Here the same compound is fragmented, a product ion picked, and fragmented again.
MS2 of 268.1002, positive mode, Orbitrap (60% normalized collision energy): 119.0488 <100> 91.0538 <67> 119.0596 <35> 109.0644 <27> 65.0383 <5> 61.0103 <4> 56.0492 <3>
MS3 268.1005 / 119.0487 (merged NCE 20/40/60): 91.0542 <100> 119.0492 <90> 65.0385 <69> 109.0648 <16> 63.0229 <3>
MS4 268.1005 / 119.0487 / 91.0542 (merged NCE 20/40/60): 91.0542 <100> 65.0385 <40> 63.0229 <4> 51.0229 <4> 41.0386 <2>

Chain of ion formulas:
C13H18NO3S+, minus C5H11NO2S gives C8H7O+, minus CO gives C7H7+
Question: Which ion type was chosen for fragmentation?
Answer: [M+H]+
Question: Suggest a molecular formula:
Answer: C13H17NO3S
Question: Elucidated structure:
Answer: CSCCC(NC(=O)c1ccc(C)cc1)C(=O)O
Question: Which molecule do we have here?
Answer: methyl-N-(4-methylbenzoyl)homocysteine
